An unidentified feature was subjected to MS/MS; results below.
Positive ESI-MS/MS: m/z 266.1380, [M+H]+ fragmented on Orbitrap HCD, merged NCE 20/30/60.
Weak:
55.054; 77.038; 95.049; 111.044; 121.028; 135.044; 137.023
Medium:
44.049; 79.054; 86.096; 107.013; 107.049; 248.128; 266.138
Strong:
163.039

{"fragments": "248.128 C14H18NO3+; 163.039 C9H7O3+; 121.028 C7H5O2+; 107.049 C7H7O+; 107.013 C6H3O2+; 86.096 C5H12N+; 79.054 C6H7+; 44.049 C2H6N+", "neutral_losses": "H2O (water) to 248.128", "formula": "C14H19NO4", "rdbe": "6", "smiles": "CC(O)CCN(C)C(=O)c1cccc2c1OCCO2"}
